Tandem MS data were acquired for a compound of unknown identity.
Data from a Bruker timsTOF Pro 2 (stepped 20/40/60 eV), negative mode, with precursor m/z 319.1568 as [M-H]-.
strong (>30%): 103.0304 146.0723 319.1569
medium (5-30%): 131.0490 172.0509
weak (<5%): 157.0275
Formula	C19H20N4O
Groups	amide, aniline nitrogen, nitrile, benzene ring, pyridine
Smiles	CN(CC(=O)NCC1(c2ccccc2)CC1)c1ccc(C#N)cn1
Name	2-[(5-cyanopyridin-2-yl)(methyl)amino]-N-[(1-phenylcyclopropyl)methyl]acetamide
